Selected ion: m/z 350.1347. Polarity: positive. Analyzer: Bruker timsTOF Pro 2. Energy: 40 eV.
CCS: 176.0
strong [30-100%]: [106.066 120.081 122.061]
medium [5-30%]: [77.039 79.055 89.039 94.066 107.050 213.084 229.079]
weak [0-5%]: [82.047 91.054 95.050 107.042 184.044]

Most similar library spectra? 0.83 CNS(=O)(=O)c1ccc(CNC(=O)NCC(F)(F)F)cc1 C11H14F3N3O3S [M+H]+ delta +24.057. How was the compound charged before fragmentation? [M+H]+. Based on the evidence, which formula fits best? C14H21F2N3O3S. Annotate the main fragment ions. 213.084 C10H11F2N2O+; 89.039 C7H5+; 79.055 C6H7+. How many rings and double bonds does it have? 5. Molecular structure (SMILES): C(NC(=O)NCc1ccc(S(=O)(=O)N(C)C(C)C)cc1)C(F)F.
